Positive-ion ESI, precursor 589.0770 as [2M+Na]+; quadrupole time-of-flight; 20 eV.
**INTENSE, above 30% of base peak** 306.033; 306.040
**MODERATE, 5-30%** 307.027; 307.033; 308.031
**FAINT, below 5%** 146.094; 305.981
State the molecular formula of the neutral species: C11H13N3O2S2
SMILES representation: c1(-c2cccs2)cc(C(=O)NCCS(C)=O)[nH]n1
Name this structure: N-(2-methanesulfinylethyl)-3-(thiophen-2-yl)-1H-pyrazole-5-carboxamide
